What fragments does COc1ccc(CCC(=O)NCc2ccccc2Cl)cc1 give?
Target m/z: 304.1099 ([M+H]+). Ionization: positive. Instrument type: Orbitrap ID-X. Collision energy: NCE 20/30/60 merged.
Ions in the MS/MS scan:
strong (>30%): 121.064 [C8H9O+] 125.015 [C7H6Cl+] 142.042 [C7H9ClN+]
medium (5-30%): 245.073 304.110 [C17H19ClNO2+]
weak (<5%): 89.038 [C7H5+] 91.054 [C7H7+]
